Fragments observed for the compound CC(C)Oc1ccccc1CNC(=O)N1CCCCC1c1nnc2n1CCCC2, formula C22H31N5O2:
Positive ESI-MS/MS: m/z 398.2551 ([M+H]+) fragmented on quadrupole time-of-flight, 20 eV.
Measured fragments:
m/z (Th)	Int. [%]
398.2554	74
233.1402	3
207.1608	100
124.0876	64
84.0819	4
